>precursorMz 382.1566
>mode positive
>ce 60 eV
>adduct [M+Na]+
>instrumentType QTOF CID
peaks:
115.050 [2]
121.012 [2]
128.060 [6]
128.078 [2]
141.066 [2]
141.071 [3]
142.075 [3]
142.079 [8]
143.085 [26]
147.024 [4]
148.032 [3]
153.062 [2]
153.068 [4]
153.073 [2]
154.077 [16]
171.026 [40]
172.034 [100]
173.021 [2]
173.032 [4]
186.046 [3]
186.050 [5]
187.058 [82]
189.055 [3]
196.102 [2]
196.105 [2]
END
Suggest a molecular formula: C19H25N3O2S
Elucidated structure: Cc1ccc(C(NC(=O)CN(C)CC(=O)N(C)C)c2cccs2)cc1
